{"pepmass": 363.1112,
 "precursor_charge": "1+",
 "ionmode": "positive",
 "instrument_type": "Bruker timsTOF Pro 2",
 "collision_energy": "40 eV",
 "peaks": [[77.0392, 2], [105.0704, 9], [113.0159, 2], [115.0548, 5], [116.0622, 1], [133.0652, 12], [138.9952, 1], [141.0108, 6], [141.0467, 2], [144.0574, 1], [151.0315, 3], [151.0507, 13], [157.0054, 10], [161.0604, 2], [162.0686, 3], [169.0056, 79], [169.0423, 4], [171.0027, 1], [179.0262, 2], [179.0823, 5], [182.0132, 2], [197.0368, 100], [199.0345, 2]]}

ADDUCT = [M+H]+
FORMULA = C18H19ClN2O4
FRAGMENTS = 197.0368 C10H10ClO2+, 169.0056 C8H6ClO2+, 157.0054 C7H6ClO2+, 151.0507 C7H7N2O2+, 141.0108 C7H6ClO+, 133.0652 C9H9O+, 115.0548 C9H7+, 105.0704 C8H9+
SMILES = c1cc(NCc2cc(Cl)c3c(c2)OCCCO3)ncc1C(=O)OCC
